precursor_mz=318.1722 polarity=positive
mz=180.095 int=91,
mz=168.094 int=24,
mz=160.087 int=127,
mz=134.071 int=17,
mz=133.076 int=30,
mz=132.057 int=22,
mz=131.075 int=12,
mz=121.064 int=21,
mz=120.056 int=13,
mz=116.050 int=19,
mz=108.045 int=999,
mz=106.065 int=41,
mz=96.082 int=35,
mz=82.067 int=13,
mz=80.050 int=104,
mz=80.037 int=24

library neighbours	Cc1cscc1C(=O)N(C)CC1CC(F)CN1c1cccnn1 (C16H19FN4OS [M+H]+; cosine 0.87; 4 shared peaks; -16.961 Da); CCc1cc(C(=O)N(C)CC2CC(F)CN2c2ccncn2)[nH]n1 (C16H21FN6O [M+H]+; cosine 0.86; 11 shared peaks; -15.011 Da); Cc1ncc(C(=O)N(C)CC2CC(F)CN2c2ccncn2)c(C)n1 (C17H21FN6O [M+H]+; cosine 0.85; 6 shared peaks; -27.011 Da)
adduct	[M+H]+
candidate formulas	C16H20FN5O (-0.8 ppm), C13H21F2N5O2 (-4.4 ppm), C18H23NO4 (+7.0 ppm); 25 CHNOPSFCl formulas within 10 ppm
formula	C16H20FN5O
precursor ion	C16H21FN5O+
groups	amide, pyrrolidine, pyrimidine
smiles	Cc1[nH]ccc1C(=O)N(C)CC1CC(F)CN1c1ccncn1
instrument	Bruker timsTOF Pro 2
collision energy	60 eV
ccs	176.4
